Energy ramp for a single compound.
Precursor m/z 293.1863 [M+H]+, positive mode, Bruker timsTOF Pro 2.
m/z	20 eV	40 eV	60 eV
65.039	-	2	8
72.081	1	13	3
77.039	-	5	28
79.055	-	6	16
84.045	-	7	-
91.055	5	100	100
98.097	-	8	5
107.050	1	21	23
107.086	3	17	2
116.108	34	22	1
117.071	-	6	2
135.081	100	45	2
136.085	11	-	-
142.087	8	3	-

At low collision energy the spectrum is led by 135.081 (C9H11O+); at high energy, 91.055 (C7H7+) takes over.
Fragments: 135.081 C9H11O+; 116.108 C6H14NO+; 107.086 C8H11+; 107.050 C7H7O+; 91.055 C7H7+; 79.055 C6H7+; 77.039 C6H5+; 72.081 C4H10N+
Formula: C16H24N2O3
Smiles: N(Cc1ccccc1OCC)C(=O)N1CCCOC(C)C1
